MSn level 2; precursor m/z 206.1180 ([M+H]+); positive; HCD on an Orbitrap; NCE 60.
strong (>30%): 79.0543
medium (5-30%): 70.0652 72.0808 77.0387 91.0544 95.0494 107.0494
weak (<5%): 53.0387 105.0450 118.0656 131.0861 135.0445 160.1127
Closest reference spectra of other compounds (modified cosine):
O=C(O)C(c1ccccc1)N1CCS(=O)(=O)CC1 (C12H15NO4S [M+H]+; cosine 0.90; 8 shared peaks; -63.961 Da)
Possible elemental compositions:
C5H15N7S (-1.2 ppm), C12H15NO2 (+2.2 ppm), C9H16FNO3 (-3.4 ppm)
Chemical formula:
C12H15NO2
Parent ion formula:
C12H16NO2+
Characteristic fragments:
91.0544 = benzyl/tropylium; 77.0387 = phenyl; 70.0652 = pyrrolinium (proline/pyrrolidine immonium)
Tentative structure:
O=C(O)C(c1ccccc1)N1CCCC1
